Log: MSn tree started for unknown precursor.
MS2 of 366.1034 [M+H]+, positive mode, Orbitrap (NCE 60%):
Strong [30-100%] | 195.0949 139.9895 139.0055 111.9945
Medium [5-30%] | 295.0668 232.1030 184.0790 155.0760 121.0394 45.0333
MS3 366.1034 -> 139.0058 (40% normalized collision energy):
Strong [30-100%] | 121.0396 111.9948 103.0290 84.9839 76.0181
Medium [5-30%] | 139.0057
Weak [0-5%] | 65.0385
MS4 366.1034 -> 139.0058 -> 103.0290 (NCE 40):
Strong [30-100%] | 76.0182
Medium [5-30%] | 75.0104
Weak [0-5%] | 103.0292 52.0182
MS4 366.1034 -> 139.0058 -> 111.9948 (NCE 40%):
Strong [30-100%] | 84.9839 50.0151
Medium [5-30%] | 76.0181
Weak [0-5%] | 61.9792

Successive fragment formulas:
C17H21ClN3O2S+ -(C11H17NO2S)-> C6H4ClN2+ -(ClH)-> C6H3N2+
C17H21ClN3O2S+ -(C11H17NO2S)-> C6H4ClN2+ -(CHN)-> C5H3ClN+
{"formula": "C17H20ClN3O2S", "smiles": "CC(C)(C)c1csc(C2CN(C(=O)c3ccncc3Cl)CCO2)n1"}
